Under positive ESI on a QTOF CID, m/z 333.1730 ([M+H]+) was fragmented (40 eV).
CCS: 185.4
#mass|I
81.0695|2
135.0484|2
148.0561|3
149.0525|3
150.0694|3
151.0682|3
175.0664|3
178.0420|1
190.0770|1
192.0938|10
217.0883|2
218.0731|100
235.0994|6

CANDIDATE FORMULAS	C9H23ClF2N8O (+1.8 ppm), C17H21FN4O2 (+2.6 ppm), C15H20F4N4 (+10.0 ppm); 41 CHNOPSFCl formulas within 10 ppm
FORMULA	C17H21FN4O2
FRAGMENTS	235.0994 C11H12FN4O+; 218.0731 C11H9FN3O+; 192.0938 C10H11FN3+; 175.0664 C10H8FN2+
SMILES	Cc1cc(NC(=O)NC2(C)CCOCC2)nn1-c1cccc(F)c1
